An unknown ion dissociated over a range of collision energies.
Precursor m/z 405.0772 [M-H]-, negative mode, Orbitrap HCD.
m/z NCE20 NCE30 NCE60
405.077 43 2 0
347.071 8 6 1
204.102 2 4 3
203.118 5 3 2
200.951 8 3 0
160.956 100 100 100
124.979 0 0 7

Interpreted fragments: 160.956 C6H3Cl2O-. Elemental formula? C20H20Cl2N2O3. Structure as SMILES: O=C(COc1ccc(Cl)cc1Cl)Nc1ccc(C(=O)N2CCCCC2)cc1.
